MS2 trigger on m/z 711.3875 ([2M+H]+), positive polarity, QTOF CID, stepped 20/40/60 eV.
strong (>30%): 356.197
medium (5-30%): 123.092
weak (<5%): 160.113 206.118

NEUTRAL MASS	355.1896
FORMULA	C20H25N3O3
FRAGMENTS	356.197 C20H26N3O3+, 206.118 C12H16NO2+, 123.092 C7H11N2+
SMILES	Cc1nn(C)c(C)c1CC(=O)N1CCC(C(=O)O)(c2ccccc2)CC1
NAME	4-phenyl-1-[2-(1,3,5-trimethyl-1H-pyrazol-4-yl)acetyl]piperidine-4-carboxylic acid
